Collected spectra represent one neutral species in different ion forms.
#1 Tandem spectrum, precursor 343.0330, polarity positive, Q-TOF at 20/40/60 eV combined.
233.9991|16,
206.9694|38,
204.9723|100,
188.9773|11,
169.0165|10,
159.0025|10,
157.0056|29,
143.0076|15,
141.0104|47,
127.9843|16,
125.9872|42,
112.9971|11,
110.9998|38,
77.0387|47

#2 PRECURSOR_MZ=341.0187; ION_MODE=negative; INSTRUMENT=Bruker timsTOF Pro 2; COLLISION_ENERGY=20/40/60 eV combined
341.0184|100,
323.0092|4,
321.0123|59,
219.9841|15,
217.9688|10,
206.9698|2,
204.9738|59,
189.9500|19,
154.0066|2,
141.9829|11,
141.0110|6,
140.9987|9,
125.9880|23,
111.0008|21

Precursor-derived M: 342.0257 from 343.0330 as [M+H]+; 342.0260 from 341.0187 as [M-H]-.
formula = C11H13ClF2N2O4S
fragments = from the [M+H]+ precursor, 233.9991 C8H9ClNO3S+, 204.9723 C7H6ClO3S+, 141.0104 C7H6ClO+, 110.9998 C6H4Cl+, 77.0387 C6H5+
smiles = COc1ccc(S(=O)(=O)NCC(=O)NCC(F)F)cc1Cl
name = 2-(3-chloro-4-methoxybenzenesulfonamido)-N-(2,2-difluoroethyl)acetamide
